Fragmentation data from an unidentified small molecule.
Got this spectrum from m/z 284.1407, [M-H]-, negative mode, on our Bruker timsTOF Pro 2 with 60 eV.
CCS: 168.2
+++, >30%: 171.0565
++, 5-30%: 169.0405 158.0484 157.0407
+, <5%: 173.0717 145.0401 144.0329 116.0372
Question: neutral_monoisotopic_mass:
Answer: 285.1477
Question: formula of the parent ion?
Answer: C16H18N3O2-
Question: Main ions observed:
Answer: 173.0717 C10H9N2O-; 171.0565 C10H7N2O-; 158.0484 C9H6N2O-; 157.0407 C9H5N2O-; 145.0401 C8H5N2O-; 116.0372 C7H4N2-
Question: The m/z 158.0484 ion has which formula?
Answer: C9H6N2O-
Question: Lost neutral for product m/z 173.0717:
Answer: C6H9NO
Question: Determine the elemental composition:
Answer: C16H19N3O2
Question: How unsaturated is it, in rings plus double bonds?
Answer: 9
Question: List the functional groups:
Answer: amide; benzene ring; pyrimidine
Question: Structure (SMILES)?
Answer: CC(NC(=O)CCc1nc2ccccc2c(=O)[nH]1)C1CC1
